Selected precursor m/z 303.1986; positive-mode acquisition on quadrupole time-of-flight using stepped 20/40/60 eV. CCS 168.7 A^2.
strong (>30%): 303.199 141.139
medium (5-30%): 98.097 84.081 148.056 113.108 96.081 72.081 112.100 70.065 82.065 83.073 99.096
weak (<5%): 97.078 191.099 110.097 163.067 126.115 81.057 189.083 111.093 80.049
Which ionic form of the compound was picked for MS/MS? [M+H]+. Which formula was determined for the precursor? C17H24FN4+. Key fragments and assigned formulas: 141.139 C8H17N2+, 98.097 C6H12N+, 84.081 C5H10N+. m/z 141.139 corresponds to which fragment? C8H17N2+. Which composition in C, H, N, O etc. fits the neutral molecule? C17H23FN4. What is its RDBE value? 8. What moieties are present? tertiary amine, aniline nitrogen, benzene ring, pyridine, piperazine, aryl fluoride. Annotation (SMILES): CC(Nc1ccnc2cc(F)ccc12)C1CN(C)CCN1C.
